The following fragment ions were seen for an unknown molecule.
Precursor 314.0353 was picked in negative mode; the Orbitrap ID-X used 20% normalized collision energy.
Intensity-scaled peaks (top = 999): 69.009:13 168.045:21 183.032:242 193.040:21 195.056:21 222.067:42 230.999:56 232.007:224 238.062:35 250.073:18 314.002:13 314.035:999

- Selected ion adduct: [M-H]-
- Neutral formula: C13H9N5O3S
- Structural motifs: lactam, sulfonamide, benzene ring
- Resolved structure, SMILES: O=C1Nc2ccc(S(=O)(=O)Nc3ncn[nH]3)c3cccc1c23
